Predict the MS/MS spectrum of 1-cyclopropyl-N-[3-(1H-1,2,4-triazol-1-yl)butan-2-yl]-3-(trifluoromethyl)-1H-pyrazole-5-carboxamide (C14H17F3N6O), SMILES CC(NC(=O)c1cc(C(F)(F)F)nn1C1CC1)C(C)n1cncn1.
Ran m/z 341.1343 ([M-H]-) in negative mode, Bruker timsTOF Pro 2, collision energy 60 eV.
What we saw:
strong (>30%): 135.0176
medium (5-30%): 68.0239
